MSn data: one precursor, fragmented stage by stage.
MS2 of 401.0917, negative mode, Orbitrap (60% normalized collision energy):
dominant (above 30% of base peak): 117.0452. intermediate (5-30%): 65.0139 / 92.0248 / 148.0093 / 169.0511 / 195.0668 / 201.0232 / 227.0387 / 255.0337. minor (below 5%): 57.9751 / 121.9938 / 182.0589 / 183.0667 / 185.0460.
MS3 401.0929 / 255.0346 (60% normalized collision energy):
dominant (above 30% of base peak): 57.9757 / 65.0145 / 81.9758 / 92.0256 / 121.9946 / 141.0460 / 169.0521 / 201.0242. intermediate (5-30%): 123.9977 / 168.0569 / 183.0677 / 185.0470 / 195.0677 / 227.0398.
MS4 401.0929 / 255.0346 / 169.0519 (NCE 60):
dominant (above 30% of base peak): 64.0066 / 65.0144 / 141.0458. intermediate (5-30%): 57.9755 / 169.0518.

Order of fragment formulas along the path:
C19H13N8OS-, minus C7H6N4 gives C12H7N4OS-
Ion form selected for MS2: [M-H]-. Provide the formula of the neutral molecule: C19H14N8OS. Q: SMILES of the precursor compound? O=c1cc(CSc2nnnn2-c2ccccc2)nc2nc(-c3ccccc3)[nH]n12.
